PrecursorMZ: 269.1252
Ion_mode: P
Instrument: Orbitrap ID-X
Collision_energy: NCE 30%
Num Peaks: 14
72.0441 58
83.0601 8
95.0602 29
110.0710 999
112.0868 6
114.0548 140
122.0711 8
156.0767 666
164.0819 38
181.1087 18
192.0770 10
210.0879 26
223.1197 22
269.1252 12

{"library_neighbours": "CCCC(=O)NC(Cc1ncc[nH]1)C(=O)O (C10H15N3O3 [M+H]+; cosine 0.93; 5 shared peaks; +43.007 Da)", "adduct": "[M+H]+", "formula": "C11H16N4O4", "class": "Organic acids and derivatives > Peptidomimetics > Hybrid peptides", "smiles": "C(=O)(O)C(Cc1cnc[nH]1)NC(=O)CCNC(C)=O", "name": "Acetylcarnosine"}
